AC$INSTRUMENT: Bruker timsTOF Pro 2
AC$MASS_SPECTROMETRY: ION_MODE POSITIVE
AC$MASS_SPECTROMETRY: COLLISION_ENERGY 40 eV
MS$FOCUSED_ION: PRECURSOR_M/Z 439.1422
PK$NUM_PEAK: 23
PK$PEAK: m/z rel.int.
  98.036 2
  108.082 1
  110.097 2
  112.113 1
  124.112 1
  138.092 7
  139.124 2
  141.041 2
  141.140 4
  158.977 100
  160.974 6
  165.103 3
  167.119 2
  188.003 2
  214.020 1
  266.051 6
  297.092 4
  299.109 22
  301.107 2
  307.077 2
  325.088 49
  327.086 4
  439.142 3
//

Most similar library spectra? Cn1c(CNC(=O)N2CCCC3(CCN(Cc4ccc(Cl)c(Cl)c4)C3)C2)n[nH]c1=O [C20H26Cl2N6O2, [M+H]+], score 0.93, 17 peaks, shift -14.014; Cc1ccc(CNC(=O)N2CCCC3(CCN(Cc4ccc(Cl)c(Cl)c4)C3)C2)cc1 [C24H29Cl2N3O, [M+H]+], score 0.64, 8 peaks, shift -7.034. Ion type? [M+H]+. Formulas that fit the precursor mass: C16H29F3O6S2 (-1.9 ppm), C10H26Cl2FN10O2P (+2.4 ppm), C19H24Cl2N6O2 (+2.6 ppm); 258 CHNOPSFCl formulas within 10 ppm. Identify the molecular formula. C19H24Cl2N6O2. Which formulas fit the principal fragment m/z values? 325.088 C16H19Cl2N2O+, 299.109 C15H21Cl2N2+, 158.977 C7H5Cl2+. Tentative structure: O=C(NCc1n[nH]c(=O)[nH]1)N1CCCC2(CCN(Cc3ccc(Cl)c(Cl)c3)C2)C1.
